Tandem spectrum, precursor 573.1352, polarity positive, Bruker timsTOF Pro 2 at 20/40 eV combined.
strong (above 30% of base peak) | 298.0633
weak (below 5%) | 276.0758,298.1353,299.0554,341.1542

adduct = [2M+Na]+
formula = C13H13N3O2S
rdbe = 9
